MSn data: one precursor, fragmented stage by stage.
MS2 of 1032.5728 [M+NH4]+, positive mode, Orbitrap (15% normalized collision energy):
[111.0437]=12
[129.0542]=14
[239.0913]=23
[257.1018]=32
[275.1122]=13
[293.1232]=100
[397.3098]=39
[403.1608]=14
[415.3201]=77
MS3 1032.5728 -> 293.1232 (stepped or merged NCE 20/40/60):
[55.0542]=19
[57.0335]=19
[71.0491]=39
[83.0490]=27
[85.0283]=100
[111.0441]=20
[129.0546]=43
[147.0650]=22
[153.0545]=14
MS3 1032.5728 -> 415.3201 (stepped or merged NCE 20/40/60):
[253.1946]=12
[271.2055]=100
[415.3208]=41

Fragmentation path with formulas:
C51H86NO20+ -(C39H65NO12)-> C12H21O8+
C51H86NO20+ -(C24H43NO17)-> C27H43O3+
1. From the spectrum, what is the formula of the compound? C51H82O20
2. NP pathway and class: Terpenoids / Steroids
3. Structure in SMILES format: CC1CCC2(OC1)OC1CC3C4CC=C5CC(OC6OC(CO)C(OC7OC(C)C(OC8OC(C)C(O)C(O)C8O)C(O)C7O)C(O)C6OC6OC(C)C(O)C(O)C6O)CCC5(C)C4CCC3(C)C1C2C
4. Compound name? Formosanin C
5. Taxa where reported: Paris polyphylla, Trachycarpus wagnerianus and 3 more
